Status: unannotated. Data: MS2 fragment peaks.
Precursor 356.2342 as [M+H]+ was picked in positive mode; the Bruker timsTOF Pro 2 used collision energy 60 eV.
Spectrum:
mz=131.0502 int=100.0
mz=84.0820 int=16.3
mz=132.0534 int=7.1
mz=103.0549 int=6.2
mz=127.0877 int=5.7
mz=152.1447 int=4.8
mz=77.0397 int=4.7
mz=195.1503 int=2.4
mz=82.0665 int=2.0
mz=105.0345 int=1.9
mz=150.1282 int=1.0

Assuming [M+H]+, what neutral mass results? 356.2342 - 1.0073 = 355.2269 Da.
Accurate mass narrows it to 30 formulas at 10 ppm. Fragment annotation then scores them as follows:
C21H29N3O2 +2.7 ppm, 95%
C16H30ClN7 +5.1 ppm, 92%
C14H26FN9O +7.0 ppm, 95%
C18H30F5N -8.2 ppm, 81%
Result: C21H29N3O2 (+2.7 ppm, RDBE 9). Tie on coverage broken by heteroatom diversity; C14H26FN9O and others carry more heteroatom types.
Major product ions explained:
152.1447 C10H18N+, loss of C11H12N2O2
131.0502 C9H7O+, loss of C12H23N3O
127.0877 C6H11N2O+, loss of C15H19NO
103.0549 C8H7+, loss of C13H23N3O2
84.0820 C5H10N+, loss of C16H20N2O2; tetrahydropyridinium (piperidine type)
Substructure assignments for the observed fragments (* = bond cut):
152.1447 *C1CCN(C2CCCC2)CC1
131.0502 *Cc1cc2ccccc2o1
127.0877 *C(=O)NC1CCN(*)CC1
The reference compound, CN(Cc1cc2ccccc2o1)C(=O)NC1CCN(C2CCCC2)CC1, has the formula C21H29N3O2.
